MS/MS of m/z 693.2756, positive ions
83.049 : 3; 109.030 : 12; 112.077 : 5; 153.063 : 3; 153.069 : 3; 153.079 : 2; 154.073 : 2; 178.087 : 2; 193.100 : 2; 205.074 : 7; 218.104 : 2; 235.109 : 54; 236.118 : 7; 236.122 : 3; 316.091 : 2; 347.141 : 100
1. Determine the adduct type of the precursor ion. [2M+H]+
2. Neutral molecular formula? C18H19FN2O4
3. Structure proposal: CN1CC(NC(=O)c2ccc(COc3ccc(F)cc3)o2)CCC1=O
4. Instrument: Bruker timsTOF Pro 2
5. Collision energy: stepped 20/40/60 eV
6. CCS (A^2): 254.0
